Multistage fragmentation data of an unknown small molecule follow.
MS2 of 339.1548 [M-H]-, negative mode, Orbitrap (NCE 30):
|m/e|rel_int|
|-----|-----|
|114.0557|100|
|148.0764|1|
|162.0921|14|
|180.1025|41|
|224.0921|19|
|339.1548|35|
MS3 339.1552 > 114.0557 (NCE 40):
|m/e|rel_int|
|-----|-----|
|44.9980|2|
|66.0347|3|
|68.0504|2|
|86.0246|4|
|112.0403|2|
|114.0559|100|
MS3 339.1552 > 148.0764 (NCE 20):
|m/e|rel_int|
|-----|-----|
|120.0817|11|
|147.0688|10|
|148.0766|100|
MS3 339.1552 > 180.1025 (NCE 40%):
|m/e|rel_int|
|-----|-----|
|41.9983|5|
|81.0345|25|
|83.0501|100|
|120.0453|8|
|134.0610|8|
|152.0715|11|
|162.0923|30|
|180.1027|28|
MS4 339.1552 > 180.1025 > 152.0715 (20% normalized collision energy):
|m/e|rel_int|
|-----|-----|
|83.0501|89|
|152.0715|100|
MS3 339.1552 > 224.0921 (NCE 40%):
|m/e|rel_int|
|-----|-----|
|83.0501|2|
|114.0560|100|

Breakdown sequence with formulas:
C16H23N2O6- -(C11H15NO4)-> C5H8NO2-
C16H23N2O6- -(C7H13NO5)-> C9H10NO-
C16H23N2O6- -(C6H9NO4)-> C10H14NO2- -(C2H4)-> C8H10NO2-
C16H23N2O6- -(C5H9NO2)-> C11H14NO4-
{"formula": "C16H24N2O6", "class": "Amino acids, peptides, and analogues", "name": "Miridesap", "smiles": "O=C(O)C1CCCN1C(=O)CCCCC(=O)N1CCCC1C(=O)O"}
